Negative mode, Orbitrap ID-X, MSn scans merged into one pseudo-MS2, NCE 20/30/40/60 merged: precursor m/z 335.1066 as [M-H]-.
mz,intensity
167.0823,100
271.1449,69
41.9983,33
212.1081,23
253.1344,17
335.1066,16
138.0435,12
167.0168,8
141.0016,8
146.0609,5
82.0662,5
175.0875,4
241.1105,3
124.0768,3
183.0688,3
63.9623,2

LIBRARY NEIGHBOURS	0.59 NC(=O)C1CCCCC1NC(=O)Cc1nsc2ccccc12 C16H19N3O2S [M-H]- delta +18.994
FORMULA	C16H20N2O4S
DIAGNOSTIC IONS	41.9983 = cyanate
SMILES	CNC(=O)C1(NC(=O)C2Cc3ccccc3S2(=O)=O)CCCC1
